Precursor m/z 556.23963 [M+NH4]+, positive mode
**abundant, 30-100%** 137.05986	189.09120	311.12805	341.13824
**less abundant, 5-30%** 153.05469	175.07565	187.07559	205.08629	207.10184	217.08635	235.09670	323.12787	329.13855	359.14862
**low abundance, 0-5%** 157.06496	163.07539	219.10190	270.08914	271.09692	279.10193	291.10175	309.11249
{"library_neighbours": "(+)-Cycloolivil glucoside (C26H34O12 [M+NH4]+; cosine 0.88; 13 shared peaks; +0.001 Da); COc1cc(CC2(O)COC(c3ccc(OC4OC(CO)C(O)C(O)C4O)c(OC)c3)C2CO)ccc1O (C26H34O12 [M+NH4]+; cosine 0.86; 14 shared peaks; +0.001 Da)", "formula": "C26H34O12", "fragments": "341.13824 C20H21O5+, 189.09120 C12H13O2+, 137.05986 C8H9O2+", "smiles": "COc1cc(C(O)C2COC(c3ccc(OC4OC(CO)C(O)C(O)C4O)c(OC)c3)C2CO)ccc1O", "name": "challenge-125", "instrument": "Orbitrap ID-X", "collision_energy": "NCE 20"}
